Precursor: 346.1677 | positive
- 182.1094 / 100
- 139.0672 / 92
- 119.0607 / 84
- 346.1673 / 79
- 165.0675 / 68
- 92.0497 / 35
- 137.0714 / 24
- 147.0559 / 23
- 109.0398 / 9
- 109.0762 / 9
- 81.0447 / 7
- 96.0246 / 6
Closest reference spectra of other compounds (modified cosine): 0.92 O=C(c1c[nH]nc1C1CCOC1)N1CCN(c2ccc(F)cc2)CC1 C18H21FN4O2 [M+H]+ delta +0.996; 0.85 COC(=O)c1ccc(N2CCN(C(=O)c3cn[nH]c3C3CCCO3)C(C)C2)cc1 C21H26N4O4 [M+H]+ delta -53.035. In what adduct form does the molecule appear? [M+H]+. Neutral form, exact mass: 345.1601. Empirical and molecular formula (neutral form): C17H20FN5O2. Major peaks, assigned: 182.1094 C9H13FN3+; 165.0675 C8H9N2O2+; 139.0672 C7H8FN2+; 119.0607 C7H7N2+; 92.0497 C6H6N+. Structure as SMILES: C1CN(C(=O)c2c[nH]nc2C2CCOC2)CCN1c1ccc(F)cn1. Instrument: Bruker timsTOF Pro 2. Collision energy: 20/40/60 eV combined. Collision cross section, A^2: 177.9.
